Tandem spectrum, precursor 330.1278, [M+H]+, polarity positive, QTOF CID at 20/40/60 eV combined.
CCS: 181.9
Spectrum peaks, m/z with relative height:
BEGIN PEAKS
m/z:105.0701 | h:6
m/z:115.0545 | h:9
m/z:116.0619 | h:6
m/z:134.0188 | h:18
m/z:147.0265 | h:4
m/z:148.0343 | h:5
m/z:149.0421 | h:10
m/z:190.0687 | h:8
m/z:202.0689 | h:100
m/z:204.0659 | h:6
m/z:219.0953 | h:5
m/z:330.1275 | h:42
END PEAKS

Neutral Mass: 329.1198
Fragments: 219.0953 C12H15N2S+, 202.0689 C12H12NS+, 190.0687 C11H12NS+
Formula: C17H19N3O2S
Groups: amide, lactam, benzene ring, thiazole
Smiles: Cc1sc(CCNC(=O)C2CCC(=O)N2)nc1-c1ccccc1
